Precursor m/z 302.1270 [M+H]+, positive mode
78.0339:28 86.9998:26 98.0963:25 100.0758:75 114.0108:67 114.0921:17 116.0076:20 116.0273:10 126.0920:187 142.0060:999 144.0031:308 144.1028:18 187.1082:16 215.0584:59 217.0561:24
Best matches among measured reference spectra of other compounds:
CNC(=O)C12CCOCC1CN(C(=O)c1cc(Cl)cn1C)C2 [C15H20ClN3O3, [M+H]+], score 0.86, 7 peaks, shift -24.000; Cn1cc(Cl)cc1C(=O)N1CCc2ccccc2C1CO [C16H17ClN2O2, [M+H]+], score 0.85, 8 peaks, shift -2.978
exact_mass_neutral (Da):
301.1193
Which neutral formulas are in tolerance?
C12H12FN9 (-0.8 ppm), C13H20ClN3O3 (+1.3 ppm), C8H21Cl2N7O (+4.2 ppm); 33 CHNOPSFCl formulas within 10 ppm
Formula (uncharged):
C13H20ClN3O3
What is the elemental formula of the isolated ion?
C13H21ClN3O3+
Which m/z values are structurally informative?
100.0758 = methylene-morpholinium
Assigned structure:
Cn1cc(Cl)cc1C(=O)NCC(O)CN1CCOCC1
Which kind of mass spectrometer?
Bruker timsTOF Pro 2
Energy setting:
40 eV
CCS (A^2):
168.7
